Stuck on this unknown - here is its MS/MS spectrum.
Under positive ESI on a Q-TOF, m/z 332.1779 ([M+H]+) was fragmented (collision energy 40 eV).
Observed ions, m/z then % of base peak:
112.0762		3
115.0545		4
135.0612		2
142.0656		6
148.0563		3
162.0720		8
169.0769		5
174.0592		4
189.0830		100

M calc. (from [M+H]+): 332.1779 - 1.0073 = 331.1706 Da
Mass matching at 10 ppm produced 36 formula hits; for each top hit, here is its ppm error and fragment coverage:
C9H24F2N7O2P +2.7 ppm, 90%
C18H22FN3O2 +3.1 ppm, 100%
C8H20F3N9O2 +4.3 ppm, 92%
C13H25N5O3S +8.5 ppm, 79%
Top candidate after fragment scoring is C18H22FN3O2 at +3.1 ppm with RDBE 9.
Fragments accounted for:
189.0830 C11H10FN2+, loss of C7H13NO2
174.0592 C10H7FN2+, loss of C8H16NO2
162.0720 C10H9FN+, loss of C8H14N2O2
148.0563 C9H7FN+, loss of C9H16N2O2
The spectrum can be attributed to N-[(1R)-1-[3-fluoro-4-(1H-pyrazol-1-yl)phenyl]ethyl]-2-[1-(methoxymethyl)cyclopropyl]acetamide, C18H22FN3O2, COCC1(CC(=O)NC(C)c2ccc(-n3cccn3)c(F)c2)CC1.
